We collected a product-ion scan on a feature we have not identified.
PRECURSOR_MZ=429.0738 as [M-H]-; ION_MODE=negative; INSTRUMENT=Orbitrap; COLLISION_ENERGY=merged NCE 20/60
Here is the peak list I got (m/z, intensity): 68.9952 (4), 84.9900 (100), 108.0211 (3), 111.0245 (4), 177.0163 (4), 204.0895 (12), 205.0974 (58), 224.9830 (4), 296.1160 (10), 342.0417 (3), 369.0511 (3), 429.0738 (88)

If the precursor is [M-H]-, then M = 429.0738 + 1.0073 = 430.0811 Da.
161 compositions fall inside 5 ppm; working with C18H17F3N2O5S (+0.1 ppm; RDBE 10).
Can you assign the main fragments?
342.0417 C15H11F3NO3S-, loss of C3H5NO2
205.0974 C11H13N2O2-, loss of C7H3F3O3S
111.0245 C9H3-, loss of C9H13F3N2O5S
84.9900 CF3O-, loss of C17H16N2O4S
68.9952 CF3-, loss of C17H16N2O5S
Putative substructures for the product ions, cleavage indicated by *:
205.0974 *Nc1ccc2c(c1)CN(C(=O)OC)CC2
84.9900 *OC(F)(F)F
68.9952 *C(F)(F)F
So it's COC(=O)N1CCc2ccc(NS(=O)(=O)c3ccc(OC(F)(F)F)cc3)cc2C1, which fits C18H17F3N2O5S.
